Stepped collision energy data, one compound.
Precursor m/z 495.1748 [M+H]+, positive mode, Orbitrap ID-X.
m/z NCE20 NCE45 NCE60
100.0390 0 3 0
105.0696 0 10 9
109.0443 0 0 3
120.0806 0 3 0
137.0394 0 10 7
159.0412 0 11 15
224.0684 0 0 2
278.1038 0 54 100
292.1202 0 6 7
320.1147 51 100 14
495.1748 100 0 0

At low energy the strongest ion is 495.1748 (C25H22F3N6O2+), but at high energy 278.1038 (C15H12N5O+) outgrows it.
FORMULA	C25H21F3N6O2
SMILES	COc1ccc(-c2cc3c4nnc(CCC(=O)NCc5ccccc5C(F)(F)F)n4ccn3n2)cc1
